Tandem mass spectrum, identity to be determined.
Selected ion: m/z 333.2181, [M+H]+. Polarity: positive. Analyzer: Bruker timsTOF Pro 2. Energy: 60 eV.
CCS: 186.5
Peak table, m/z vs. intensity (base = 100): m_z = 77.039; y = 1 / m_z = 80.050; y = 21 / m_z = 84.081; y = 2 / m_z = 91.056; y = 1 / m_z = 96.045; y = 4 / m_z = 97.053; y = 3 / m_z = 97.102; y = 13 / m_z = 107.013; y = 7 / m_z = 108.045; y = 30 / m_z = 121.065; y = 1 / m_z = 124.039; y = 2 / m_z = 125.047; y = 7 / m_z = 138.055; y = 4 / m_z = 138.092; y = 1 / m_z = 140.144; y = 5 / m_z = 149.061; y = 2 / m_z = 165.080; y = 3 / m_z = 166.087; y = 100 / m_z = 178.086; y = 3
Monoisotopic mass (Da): 332.2100
Which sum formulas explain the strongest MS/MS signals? 166.087 C9H12NO2+, 108.045 C6H6NO+, 107.013 C6H3O2+, 97.102 C7H13+, 80.050 C5H6N+
State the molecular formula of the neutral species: C19H28N2O3
Unsaturation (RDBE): 7
Detected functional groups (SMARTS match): amide; tertiary amine; benzene ring
Suggested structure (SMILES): CC1CCC(N(C)CC(=O)Nc2ccc3c(c2)OCCCO3)CC1
